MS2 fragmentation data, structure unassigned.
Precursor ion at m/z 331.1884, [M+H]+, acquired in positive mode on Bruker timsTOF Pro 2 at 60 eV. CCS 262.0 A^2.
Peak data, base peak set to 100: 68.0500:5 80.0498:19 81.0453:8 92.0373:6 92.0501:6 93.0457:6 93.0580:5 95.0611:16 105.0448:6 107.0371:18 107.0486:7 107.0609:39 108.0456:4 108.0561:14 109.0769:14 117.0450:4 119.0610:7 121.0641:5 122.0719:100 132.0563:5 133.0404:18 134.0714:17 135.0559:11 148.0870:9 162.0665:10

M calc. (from [M+H]+): 331.1884 - 1.0073 = 330.1811 Da
Of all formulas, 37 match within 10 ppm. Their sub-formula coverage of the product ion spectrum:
C16H22N6O2 +2.1 ppm, 100%
C11H23ClN10 +4.7 ppm, 95%
C11H20F2N10 -8.9 ppm, 94%
C14H21F3N6 +9.5 ppm, 94%
Note: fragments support C16H22N6O2 best. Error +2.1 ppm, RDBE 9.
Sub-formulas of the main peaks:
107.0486 C7H7O+, loss of C9H16N6O
107.0371 C4H3N4+, loss of C12H20N2O2
93.0580 C6H7N+, loss of C10H16N5O2
92.0501 C6H6N+, loss of C10H17N5O2
81.0453 C4H5N2+, loss of C12H18N4O2
80.0498 C5H6N+, loss of C11H17N5O2
68.0500 C4H6N+, loss of C12H17N5O2
Rough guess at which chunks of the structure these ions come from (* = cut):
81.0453 *c1cnn(C)c1
Taken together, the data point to Cc1c(C(=O)N2CCOCC2CC2CC2)nnn1-c1cnn(C)c1 (C16H22N6O2).
